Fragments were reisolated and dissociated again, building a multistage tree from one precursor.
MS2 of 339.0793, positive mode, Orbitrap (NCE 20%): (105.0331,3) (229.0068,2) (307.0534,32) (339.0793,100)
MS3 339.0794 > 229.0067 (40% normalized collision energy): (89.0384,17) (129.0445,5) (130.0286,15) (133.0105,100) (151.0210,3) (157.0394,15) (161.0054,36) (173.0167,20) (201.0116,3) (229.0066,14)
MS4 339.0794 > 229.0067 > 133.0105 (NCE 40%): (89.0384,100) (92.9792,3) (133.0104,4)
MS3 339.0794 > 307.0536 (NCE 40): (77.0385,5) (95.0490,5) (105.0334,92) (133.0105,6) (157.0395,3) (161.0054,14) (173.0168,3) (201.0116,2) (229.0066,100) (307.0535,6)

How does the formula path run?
C18H15N2O3S+ -(C7H10O)-> C11H5N2O2S+
C18H15N2O3S+ -(CH4O)-> C17H11N2O2S+
Q: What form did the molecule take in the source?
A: [M+H]+
Q: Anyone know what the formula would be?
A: C18H14N2O3S
Q: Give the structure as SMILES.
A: COC(=O)Nc1nc(-c2ccccc2)c(C(=O)c2ccccc2)s1
